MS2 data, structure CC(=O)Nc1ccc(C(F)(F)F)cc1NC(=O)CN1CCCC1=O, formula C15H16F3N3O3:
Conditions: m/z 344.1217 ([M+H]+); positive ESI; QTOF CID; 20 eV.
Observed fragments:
98.060 (76), 126.056 (100), 284.101 (98), 302.113 (9), 344.122 (2)
CCS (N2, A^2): 176.6
